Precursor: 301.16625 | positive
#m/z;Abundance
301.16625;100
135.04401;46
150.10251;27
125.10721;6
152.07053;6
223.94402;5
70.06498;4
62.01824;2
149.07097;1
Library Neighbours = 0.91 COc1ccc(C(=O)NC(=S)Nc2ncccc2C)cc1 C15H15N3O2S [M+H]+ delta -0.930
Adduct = [M+H]+
Candidate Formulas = C9H20N10S (-1.1 ppm), C16H20N4O2 (+1.2 ppm), C10H26Cl2N6 (-2.1 ppm); 13 CHNOPSFCl formulas within 5 ppm
Formula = C16H20N4O2
Rdbe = 9
Instrument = Orbitrap ID-X
Collision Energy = NCE 20%
